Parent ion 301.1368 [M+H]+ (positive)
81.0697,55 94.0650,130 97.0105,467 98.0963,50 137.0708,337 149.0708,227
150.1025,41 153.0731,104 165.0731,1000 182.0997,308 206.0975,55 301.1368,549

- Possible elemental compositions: C17H20N2OS (-0.4 ppm), C16H22ClFO2 (+1.0 ppm), C9H22ClFN6S (-1.3 ppm), C15H22FO3P (+1.5 ppm), C12H23F2O4P (-2.3 ppm); 16 CHNOPSFCl formulas within 5 ppm
- Predicted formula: C17H20N2OS
- Give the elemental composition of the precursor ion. C17H21N2OS+
- Product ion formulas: 165.0731 C10H13S+, 137.0708 C7H9N2O+, 97.0105 C5H5S+
- Hydrogen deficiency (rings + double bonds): 9
- Propose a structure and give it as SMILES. O=C(NCC1(c2cccs2)CCCC1)Nc1ccccc1
- Instrument: Orbitrap ID-X
- CE: 20% (normalized)
